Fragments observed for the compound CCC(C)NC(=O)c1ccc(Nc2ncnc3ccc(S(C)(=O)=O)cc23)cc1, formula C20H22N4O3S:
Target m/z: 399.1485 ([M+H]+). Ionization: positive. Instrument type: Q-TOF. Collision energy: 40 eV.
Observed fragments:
- intense, above 30% of base peak: 221.0957	300.0814	326.0607	399.1497
- moderate, 5-30%: 264.1014	343.0873
- faint, below 5%: 220.0874	235.1113	247.0748	248.1188	249.1264	262.1347	298.0660	325.0759
